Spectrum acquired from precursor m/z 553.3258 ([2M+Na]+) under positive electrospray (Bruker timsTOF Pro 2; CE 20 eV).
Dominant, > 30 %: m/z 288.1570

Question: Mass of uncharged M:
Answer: 265.1678
Question: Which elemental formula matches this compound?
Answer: C15H23NO3
Question: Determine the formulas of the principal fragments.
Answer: 288.1570 C15H23NNaO3+
